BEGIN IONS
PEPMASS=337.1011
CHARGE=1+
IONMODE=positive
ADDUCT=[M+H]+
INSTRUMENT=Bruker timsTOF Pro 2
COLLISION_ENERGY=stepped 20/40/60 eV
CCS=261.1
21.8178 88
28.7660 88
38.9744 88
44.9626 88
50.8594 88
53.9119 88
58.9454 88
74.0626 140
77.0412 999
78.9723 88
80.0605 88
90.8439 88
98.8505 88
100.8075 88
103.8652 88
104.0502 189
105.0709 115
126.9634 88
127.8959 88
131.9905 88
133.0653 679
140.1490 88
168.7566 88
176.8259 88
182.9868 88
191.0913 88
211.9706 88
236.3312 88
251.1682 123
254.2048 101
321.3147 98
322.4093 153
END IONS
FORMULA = C19H16N2O2S
SMILES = O=C(NC1CCOc2ccccc21)c1csc(-c2ccccc2)n1
NAME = N-(3,4-dihydro-2H-1-benzopyran-4-yl)-2-phenyl-1,3-thiazole-4-carboxamide
